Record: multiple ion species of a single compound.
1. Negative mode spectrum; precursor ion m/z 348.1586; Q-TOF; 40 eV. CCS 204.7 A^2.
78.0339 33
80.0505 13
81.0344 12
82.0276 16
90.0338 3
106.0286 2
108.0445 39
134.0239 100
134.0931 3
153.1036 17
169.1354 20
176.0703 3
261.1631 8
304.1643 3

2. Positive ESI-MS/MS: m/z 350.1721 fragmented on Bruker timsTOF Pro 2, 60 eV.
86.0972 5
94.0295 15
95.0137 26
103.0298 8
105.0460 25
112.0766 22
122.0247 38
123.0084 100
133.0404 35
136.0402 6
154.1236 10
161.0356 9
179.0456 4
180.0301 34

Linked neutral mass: 349.1659 from 348.1586 as [M-H]-, 349.1648 from 350.1721 as [M+H]+
Question: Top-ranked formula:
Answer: C17H23N3O5
Question: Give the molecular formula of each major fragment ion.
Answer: from the [M-H]- precursor, 169.1354 C9H17N2O-, 153.1036 C8H13N2O-, 134.0239 C7H4NO2-, 108.0445 C6H6NO-, 78.0339 C5H4N-
Question: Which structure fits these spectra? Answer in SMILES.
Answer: CCCN1CCN(C(=O)c2cccn(CC(=O)O)c2=O)C(C)(C)C1=O
